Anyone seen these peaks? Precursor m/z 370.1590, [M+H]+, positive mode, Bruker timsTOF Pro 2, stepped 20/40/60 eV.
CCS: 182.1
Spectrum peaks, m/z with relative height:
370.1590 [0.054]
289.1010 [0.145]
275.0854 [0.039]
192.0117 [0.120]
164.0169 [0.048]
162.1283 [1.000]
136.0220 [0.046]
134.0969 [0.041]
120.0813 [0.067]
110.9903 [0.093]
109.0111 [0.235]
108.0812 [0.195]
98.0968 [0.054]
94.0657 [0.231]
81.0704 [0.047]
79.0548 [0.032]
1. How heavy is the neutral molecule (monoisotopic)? 369.1511
2. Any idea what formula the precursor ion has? C20H24N3O2S+
3. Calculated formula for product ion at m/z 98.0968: C6H12N+
4. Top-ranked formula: C20H23N3O2S
5. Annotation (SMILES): Cn1cccc1C1CCCCCN1C(=O)Cc1coc(-c2cccs2)n1
6. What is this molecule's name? 1-[2-(1-methyl-1H-pyrrol-2-yl)azepan-1-yl]-2-[2-(thiophen-2-yl)-1,3-oxazol-4-yl]ethan-1-one
